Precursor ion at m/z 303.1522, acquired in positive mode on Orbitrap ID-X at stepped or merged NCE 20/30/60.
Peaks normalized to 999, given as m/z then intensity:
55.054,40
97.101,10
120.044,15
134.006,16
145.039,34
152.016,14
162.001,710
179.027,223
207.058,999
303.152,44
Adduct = [M+H]+
Formula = C17H22N2OS
Groups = thioether; benzene ring; pyrimidine
Smiles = O=c1c2ccccc2nc(SCC)n1C1CCC(C)CC1
